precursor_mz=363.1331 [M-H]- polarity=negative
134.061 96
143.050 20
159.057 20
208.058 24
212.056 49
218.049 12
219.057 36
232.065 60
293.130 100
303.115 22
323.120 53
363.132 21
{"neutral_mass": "364.1399", "formula": "C19H19F3N2O2", "fragments": "293.130 C18H17N2O2-; 232.065 C12H9FN2O2-; 134.061 C8H8NO-", "rdbe": "10", "smiles": "O=C(NC(CCc1ccccc1)C(F)(F)F)c1cc(C2CC2)[nH]c(=O)c1", "instrument": "Bruker timsTOF Pro 2", "collision_energy": "40 eV", "ccs": "194.1"}
